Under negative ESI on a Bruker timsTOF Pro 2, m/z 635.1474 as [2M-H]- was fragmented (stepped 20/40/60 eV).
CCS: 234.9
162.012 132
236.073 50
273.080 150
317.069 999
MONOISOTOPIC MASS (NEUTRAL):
318.0771
What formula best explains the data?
C16H15ClN2O3
Which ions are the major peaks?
317.069 C16H14ClN2O3-, 273.080 C15H14ClN2O-, 162.012 C9H5ClN-
Assigned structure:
OC(=O)C1CCCN(C(=O)c2cc(Cl)cc3cccnc23)C1
